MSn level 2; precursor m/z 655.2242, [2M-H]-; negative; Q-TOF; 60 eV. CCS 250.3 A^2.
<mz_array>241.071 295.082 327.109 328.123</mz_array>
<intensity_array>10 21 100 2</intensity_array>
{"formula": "C14H15F3N4O2", "fragments": "241.071 C10H8F3N4-", "groups": "amide; methoxy; benzene ring; trifluoromethyl", "smiles": "COC(C)C(=O)Nc1cc(-c2n[nH]c(C)n2)cc(C(F)(F)F)c1"}
